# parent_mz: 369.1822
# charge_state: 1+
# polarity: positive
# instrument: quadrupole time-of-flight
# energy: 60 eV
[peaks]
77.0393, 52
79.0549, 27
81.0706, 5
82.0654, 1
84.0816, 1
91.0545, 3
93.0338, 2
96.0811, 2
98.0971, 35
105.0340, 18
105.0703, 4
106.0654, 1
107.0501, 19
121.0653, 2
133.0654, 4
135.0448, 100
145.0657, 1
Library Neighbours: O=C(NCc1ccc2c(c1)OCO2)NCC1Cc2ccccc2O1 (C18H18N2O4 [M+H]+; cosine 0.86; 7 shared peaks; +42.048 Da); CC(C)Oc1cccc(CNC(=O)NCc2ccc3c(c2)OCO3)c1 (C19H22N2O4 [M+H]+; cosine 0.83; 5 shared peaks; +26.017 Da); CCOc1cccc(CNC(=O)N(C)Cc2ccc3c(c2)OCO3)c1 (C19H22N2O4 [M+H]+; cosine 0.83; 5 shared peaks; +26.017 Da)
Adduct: [M+H]+
Candidate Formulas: C20H29ClO4 (-1.4 ppm), C21H24N2O4 (+3.6 ppm), C11H23ClF2N10 (-3.9 ppm), C14H21FN8O3 (+7.8 ppm), C19H24N6S (-9.2 ppm); 68 CHNOPSFCl formulas within 10 ppm
Formula: C21H24N2O4
Groups: urea, benzene ring, piperidine
Smiles: O=C(NCc1cccc2c1OCO2)N1CCC(COc2ccccc2)CC1
Name: N-[(1,3-dioxaindan-4-yl)methyl]-4-(phenoxymethyl)piperidine-1-carboxamide
